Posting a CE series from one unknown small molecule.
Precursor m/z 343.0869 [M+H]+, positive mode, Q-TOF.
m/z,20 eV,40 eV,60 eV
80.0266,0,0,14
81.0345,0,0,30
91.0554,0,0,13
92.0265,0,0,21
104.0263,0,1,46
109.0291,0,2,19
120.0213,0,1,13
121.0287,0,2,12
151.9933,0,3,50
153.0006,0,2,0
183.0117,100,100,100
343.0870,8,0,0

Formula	C16H14N4O3S
Smiles	CS(=O)(=O)c1ccccc1C(=O)Nc1cccc(-c2nnc[nH]2)c1
